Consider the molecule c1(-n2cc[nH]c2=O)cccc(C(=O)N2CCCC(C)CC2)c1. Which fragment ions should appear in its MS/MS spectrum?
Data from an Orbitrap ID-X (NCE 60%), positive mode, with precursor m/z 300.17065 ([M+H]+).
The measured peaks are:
+++, 30-100%: m/z 116.04945 [C8H6N+]; 159.05528 [C9H7N2O+]; 177.06595; 187.05034 [C10H7N2O2+]
++, 5-30%: m/z 55.05423 [C4H7+]; 104.04946 [C7H6N+]; 131.06039 [C8H7N2+]; 132.04437 [C8H6NO+]
+, 0-5%: m/z 84.08077 [C5H10N+]; 89.03851 [C7H5+]; 117.05736 [C8H7N+]
